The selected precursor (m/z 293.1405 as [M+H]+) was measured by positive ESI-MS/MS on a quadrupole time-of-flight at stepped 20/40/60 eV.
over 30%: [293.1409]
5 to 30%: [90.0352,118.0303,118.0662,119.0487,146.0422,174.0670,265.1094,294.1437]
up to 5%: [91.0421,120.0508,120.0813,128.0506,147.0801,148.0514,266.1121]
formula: C17H16N4O
groups: amide, benzene ring
smiles: CCn1nnc2cc(C(=O)N3CCc4ccccc43)ccc21
